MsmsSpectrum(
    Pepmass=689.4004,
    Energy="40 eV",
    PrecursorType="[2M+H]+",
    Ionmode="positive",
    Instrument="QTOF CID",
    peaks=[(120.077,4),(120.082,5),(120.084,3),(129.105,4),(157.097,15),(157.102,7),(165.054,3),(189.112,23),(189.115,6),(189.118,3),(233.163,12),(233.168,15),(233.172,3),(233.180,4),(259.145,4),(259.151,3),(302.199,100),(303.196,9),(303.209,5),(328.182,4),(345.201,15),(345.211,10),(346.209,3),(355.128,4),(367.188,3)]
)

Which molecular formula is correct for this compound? C17H24N6O2
Predicted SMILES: c1(CNC(=O)C(CC(C)C)NC(N)=O)ccc(Cn2cncn2)cc1
